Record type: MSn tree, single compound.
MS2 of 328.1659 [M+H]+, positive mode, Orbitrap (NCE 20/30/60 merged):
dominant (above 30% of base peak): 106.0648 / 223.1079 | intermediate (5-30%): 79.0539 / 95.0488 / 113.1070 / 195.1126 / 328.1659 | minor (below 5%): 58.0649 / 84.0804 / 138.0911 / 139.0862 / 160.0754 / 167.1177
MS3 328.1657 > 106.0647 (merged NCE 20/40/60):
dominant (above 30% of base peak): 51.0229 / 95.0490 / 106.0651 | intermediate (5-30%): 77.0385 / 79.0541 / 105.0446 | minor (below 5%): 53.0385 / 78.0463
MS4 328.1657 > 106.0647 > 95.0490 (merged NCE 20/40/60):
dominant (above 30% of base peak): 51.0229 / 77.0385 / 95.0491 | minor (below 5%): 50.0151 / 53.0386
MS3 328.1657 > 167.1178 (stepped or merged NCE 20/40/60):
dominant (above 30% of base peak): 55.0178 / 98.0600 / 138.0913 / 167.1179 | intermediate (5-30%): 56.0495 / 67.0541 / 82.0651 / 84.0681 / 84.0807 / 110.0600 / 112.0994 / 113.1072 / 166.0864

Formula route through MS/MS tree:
C18H22N3O3+ -(C11H14N2O3)-> C7H8N+
C18H22N3O3+ -(C9H7NO2)-> C9H15N2O+
FORMULA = C18H21N3O3
SMILES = O=C(C1CC(=O)N(c2ccccc2)C1)N1CCN(C2CC2)C(=O)C1
